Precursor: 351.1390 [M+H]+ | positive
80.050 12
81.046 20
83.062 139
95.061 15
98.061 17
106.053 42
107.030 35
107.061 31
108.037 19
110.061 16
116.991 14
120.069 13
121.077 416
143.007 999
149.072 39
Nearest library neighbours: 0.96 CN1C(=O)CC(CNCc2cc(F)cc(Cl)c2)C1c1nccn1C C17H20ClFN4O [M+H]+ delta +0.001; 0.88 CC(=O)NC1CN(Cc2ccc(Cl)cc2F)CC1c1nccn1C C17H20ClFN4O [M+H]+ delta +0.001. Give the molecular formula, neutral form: C17H20ClFN4O. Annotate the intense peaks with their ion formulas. 143.007 C7H5ClF+; 107.061 C6H7N2+; 107.030 C7H4F+; 83.062 C4H7N2+. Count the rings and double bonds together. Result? 9. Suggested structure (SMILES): CN1C(=O)CC(CNCc2cc(Cl)ccc2F)C1c1nccn1C. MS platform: Bruker timsTOF Pro 2. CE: 60 eV. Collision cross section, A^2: 179.5.
